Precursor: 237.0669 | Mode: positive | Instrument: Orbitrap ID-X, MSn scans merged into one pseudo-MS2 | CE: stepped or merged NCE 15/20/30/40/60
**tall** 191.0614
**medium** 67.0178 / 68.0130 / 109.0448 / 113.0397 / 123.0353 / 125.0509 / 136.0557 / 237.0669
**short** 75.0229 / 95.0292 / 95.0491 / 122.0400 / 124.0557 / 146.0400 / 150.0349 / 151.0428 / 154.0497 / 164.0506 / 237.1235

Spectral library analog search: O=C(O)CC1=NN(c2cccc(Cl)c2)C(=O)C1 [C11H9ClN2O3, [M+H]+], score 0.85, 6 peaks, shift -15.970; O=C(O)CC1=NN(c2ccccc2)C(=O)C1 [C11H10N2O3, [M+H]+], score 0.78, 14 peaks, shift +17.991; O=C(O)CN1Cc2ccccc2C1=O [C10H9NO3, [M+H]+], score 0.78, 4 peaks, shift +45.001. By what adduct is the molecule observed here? [M+H]+. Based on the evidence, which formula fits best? C11H9FN2O3. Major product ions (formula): 191.0614 C10H8FN2O+, 109.0448 C7H6F+, 68.0130 C3H2NO+. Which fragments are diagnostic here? 109.0448 = fluorobenzyl. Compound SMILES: O=C(O)Cc1cc(=O)n(-c2ccc(F)cc2)[nH]1.
